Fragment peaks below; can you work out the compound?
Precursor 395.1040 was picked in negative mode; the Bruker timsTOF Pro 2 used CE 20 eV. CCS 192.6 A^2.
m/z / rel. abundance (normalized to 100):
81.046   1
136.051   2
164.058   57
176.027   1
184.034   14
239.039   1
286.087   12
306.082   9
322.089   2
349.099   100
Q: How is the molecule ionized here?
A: [M+HCOO]-
Q: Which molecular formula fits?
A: C15H16ClFN6O
Q: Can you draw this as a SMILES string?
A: O=C(NCc1nnnn1C1CC1)NC1CC1c1ccc(Cl)c(F)c1
Q: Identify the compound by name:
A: 3-[(1R,2S)-2-(4-chloro-3-fluorophenyl)cyclopropyl]-1-[(1-cyclopropyl-1H-1,2,3,4-tetrazol-5-yl)methyl]urea
